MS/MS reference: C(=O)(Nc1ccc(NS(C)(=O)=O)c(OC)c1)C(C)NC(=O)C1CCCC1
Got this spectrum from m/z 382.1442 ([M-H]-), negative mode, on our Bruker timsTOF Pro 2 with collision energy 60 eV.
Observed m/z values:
MINOR (0-5%) at m/z 122.050 [C6H6N2O-] 135.057 [C7H7N2O-].
MODERATE (5-30%) at m/z 149.037 161.034 [C8H5N2O2-] 175.052.
MAJOR (30-100%) at m/z 63.963 [O2S-] 78.986 [CH3O2S-] 121.042 [C6H5N2O-].
Ion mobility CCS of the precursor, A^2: 201.9
